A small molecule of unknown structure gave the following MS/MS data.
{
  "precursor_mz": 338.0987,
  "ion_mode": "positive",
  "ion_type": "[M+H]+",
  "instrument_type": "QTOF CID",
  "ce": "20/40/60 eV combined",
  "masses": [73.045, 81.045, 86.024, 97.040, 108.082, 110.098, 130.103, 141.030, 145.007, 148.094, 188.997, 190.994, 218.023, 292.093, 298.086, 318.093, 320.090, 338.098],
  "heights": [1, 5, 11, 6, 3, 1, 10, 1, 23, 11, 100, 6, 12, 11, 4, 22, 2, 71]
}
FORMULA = C12H17F2N3O4S
SMILES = CC1CN(S(=O)(=O)c2cnn(CC(=O)O)c2)CC(C)C1(F)F
NAME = 2-{4-[(4,4-difluoro-3,5-dimethylpiperidin-1-yl)sulfonyl]-1H-pyrazol-1-yl}acetic acid
